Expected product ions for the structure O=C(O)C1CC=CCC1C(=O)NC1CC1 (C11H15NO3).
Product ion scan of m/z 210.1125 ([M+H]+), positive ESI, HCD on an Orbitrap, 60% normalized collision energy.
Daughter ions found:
[95.049, 172] C6H7O+; [81.069, 170] C6H9+; [79.054, 1000] C6H7+; [77.038, 45] C6H5+; [58.065, 284] C3H8N+; [53.038, 32] C4H5+; [41.038, 293] C3H5+
